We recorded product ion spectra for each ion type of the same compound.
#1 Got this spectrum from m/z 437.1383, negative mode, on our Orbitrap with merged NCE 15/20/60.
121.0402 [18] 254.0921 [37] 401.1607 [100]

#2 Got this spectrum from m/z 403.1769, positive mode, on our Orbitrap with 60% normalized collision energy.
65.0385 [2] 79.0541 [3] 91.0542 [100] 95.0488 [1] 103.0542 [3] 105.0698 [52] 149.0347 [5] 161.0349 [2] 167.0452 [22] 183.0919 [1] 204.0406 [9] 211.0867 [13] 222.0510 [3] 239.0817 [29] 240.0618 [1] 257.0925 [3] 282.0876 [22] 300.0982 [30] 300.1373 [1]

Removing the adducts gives 402.1689 from 437.1383 as [M+Cl]-, 402.1696 from 403.1769 as [M+H]+.
Question: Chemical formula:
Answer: C23H22N4O3
Question: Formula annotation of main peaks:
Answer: from the [M+H]+ precursor, 282.0876 C15H12N3O3+; 239.0817 C14H11N2O2+; 204.0406 C9H6N3O3+; 105.0698 C8H9+; 91.0542 C7H7+
Question: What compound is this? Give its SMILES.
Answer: CC(NC(=O)c1cn(C)c2c(=O)n(Cc3ccccc3)c(=O)[nH]c12)c1ccccc1
